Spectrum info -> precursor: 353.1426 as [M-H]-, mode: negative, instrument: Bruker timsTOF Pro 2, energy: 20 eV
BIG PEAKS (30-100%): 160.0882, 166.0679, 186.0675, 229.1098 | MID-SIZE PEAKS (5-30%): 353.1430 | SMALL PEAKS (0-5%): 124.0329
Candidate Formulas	C19H19FN4O2 (+1.9 ppm), C17H29Cl2FO2 (-8.4 ppm), C19H24F2O2S (+9.5 ppm); 68 CHNOPSFCl formulas within 10 ppm
Formula	C19H19FN4O2
Smiles	Cc1cccc2[nH]c(CNC(=O)N3CCOc4cc(F)ccc4C3)nc12
